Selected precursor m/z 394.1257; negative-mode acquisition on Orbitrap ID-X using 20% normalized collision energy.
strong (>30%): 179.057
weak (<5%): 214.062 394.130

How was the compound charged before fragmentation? [M-H]-
Formula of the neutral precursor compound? C18H17N7O4
Peak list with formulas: 179.057 C7H7N4O2-
Structure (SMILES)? Cn1ccnc1C1(CNC(=O)c2ccc(-n3cc[nH]c3=O)cc2)NC(=O)NC1=O
